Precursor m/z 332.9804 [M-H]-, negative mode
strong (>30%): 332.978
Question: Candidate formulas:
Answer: C15H7ClO7 (-1.1 ppm), C12HF3N6OS (-2.4 ppm), C16H11ClO2S2 (-3.7 ppm), C14H5ClF2N4S (-4.4 ppm); 57 CHNOPSFCl formulas within 5 ppm
Question: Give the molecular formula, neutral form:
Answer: C15H7ClO7
Question: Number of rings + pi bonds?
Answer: 12
Question: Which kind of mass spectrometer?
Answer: Orbitrap ID-X
Question: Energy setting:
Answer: NCE 20
